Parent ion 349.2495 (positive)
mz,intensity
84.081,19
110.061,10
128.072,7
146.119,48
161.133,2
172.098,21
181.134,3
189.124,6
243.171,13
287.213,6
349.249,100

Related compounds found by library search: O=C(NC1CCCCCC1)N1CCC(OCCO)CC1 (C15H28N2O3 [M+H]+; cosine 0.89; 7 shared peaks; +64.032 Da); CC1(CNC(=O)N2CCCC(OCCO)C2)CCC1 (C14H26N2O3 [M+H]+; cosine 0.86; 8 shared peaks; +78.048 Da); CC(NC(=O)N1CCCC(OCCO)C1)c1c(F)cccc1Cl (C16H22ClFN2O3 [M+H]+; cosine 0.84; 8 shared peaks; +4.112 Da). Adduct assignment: [M+H]+. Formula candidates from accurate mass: C20H32N2O3 (+2.7 ppm), C18H29FN6 (-4.4 ppm), C17H34ClFN4 (-9.7 ppm); 17 CHNOPSFCl formulas within 10 ppm. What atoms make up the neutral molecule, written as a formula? C20H32N2O3. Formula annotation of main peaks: 287.213 C18H27N2O+; 243.171 C12H23N2O3+; 189.124 C8H17N2O3+; 172.098 C8H14NO3+; 146.119 C7H16NO2+; 128.072 C6H10NO2+; 110.061 C6H8NO+; 84.081 C5H10N+. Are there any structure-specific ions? 84.081 = tetrahydropyridinium (piperidine type). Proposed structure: Cc1ccc(C(C)(C)CNC(=O)N2CCC(OCCO)CC2)c(C)c1. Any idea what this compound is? N-[2-(2,4-dimethylphenyl)-2-methylpropyl]-4-(2-hydroxyethoxy)piperidine-1-carboxamide. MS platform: Bruker timsTOF Pro 2. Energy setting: 20 eV. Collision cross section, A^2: 183.7.
